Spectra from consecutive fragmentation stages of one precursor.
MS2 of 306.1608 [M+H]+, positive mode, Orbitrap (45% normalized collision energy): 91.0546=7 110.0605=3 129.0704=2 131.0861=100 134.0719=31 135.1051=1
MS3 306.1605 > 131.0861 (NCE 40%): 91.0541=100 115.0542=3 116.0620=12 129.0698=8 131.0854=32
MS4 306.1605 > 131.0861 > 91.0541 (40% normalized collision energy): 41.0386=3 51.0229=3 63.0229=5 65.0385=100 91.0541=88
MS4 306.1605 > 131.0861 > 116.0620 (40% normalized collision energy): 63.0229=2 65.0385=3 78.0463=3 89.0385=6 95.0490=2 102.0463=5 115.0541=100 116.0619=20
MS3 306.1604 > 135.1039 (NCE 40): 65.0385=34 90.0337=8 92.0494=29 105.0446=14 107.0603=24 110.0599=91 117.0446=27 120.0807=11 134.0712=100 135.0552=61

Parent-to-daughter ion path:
C19H20N3O+ -(C9H9N3O)-> C10H11+ -(C3H4)-> C7H7+
C19H20N3O+ -(C9H9N3O)-> C10H11+ -(CH3)-> C9H8+
formula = C19H19N3O
smiles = Cc1cccnc1-c1noc(CC2CCCc3ccccc32)n1
